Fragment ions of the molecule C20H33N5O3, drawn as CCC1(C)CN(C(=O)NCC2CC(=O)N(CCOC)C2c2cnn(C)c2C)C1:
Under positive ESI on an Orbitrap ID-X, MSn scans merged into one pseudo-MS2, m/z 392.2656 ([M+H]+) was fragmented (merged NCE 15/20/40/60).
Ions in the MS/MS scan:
strong [> 30 %]: 59.0491 / 135.0916 / 142.0862 / 154.0861 / 238.1551 | medium [5–30 %]: 42.0338 / 56.0494 / 82.0650 / 94.0651 / 107.0603 / 108.0807 / 109.0760 / 110.0600 / 124.0756 / 132.0681 / 147.0916 / 163.0866 / 175.0867 / 218.1289 / 250.1550
